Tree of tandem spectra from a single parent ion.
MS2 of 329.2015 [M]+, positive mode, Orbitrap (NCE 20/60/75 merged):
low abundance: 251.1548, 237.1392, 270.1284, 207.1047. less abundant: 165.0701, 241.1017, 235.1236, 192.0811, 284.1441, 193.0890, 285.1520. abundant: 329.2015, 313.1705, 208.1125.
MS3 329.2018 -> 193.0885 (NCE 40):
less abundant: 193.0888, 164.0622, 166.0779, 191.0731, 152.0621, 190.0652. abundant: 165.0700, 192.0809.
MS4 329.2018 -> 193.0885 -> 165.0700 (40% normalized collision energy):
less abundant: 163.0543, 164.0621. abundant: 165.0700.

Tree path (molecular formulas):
C23H25N2+ -(C9H14N)-> C14H11N+ -(CH2N)-> C13H9+
1. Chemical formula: C23H25N2+
2. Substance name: Malachite green cation
3. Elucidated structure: c1cc(N(C)C)ccc1C(=C1C=CC(=[N+](C)C)C=C1)c1ccccc1
